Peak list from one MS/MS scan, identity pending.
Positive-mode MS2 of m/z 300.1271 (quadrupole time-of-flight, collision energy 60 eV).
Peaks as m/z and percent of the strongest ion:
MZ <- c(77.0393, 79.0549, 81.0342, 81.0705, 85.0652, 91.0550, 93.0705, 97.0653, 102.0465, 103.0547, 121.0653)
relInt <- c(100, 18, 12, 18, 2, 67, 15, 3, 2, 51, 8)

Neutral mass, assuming [M+H]+: 300.1271 - 1.0073 = 299.1198 Da.
28 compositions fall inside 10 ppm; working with C14H21NO4S (+2.3 ppm; RDBE 5).
Can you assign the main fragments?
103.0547 C8H7+, loss of C6H15NO4S
91.0550 C7H7+, loss of C7H15NO4S
81.0705 C6H9+, loss of C8H13NO4S
79.0549 C6H7+, loss of C8H15NO4S
77.0393 C6H5+, loss of C8H17NO4S
Compound: O=S(=O)(CC1CCCCO1)N1CCCC1c1ccco1; Formula: C14H21NO4S
